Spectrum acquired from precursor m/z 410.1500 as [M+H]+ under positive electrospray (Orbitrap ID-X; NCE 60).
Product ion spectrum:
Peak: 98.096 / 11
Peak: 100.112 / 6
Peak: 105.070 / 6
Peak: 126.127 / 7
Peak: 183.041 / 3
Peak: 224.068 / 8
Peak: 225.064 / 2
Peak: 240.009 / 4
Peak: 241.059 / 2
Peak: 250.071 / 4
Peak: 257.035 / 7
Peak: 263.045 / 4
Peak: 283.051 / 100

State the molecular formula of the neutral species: C20H22F3N3OS
Which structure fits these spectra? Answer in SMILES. C1CC(C)CN(C(=O)C(C)Sc2nc(-c3ccccc3)cc(C(F)(F)F)n2)C1
